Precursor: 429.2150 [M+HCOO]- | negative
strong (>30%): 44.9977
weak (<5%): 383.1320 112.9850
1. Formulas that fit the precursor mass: C14H34ClN6O2P (-0.4 ppm), C21H28N4O3 (+1.7 ppm), C11H29FN10O2S (-3.1 ppm); 29 CHNOPSFCl formulas within 5 ppm
2. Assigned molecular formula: C21H28N4O3
3. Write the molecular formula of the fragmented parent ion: C22H29N4O5-
4. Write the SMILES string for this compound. CCOc1ccccc1C(=O)N1CCCC1C(=O)NC(C)c1cn(C)nc1C
5. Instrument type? Orbitrap ID-X
6. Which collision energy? NCE 20
